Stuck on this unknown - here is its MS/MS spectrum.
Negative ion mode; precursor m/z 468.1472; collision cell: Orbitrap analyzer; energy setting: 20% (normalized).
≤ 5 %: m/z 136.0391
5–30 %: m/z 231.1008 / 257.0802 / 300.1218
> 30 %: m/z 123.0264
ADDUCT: [M-H]-
PRECURSOR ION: C25H26NO6S-
FORMULA: C25H27NO6S
RDBE: 13
GROUPS: carboxylic acid, amide, methoxy, thioether, benzene ring
SMILES: COc1ccc2c(C)c(CCC(=O)NC(CSCc3ccccc3)C(=O)O)c(=O)oc2c1C
NAME: EiM07-20368
